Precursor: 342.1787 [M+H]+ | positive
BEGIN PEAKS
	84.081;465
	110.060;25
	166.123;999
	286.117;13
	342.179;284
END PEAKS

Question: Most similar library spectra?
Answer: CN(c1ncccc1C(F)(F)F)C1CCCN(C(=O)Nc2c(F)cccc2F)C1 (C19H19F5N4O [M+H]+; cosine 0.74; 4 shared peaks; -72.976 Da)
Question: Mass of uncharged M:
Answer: 341.1715
Question: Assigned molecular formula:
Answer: C17H22F3N3O
Question: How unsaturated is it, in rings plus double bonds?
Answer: 7
Question: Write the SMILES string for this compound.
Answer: CN(c1ncccc1C(F)(F)F)C1CCCN(C(=O)CC2CC2)C1
Question: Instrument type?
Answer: Orbitrap ID-X
Question: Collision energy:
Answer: NCE 20%
